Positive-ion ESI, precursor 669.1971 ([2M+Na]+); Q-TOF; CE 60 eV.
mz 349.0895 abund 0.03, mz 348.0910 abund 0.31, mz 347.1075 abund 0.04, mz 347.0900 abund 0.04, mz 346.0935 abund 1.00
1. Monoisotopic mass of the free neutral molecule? 323.1037
2. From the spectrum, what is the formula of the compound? C15H18ClN3O3
3. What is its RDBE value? 8
